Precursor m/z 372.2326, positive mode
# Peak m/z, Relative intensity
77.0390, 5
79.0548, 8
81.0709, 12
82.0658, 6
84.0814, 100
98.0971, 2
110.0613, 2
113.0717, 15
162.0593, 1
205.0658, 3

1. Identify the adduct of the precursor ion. [M+H]+
2. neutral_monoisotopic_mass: 371.2243
3. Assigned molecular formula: C18H33N3O3S
4. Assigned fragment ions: 113.0717 C5H9N2O+; 84.0814 C5H10N+; 81.0709 C6H9+
5. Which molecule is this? N-({[1,1'-bi(cyclobutane)]-1-yl}methyl)-4-(N-methylethanesulfonamido)piperidine-1-carboxamide
6. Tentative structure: CCS(=O)(=O)N(C)C1CCN(C(=O)NCC2(C3CCC3)CCC2)CC1
7. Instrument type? Bruker timsTOF Pro 2
8. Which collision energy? 60 eV
9. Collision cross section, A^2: 185.9
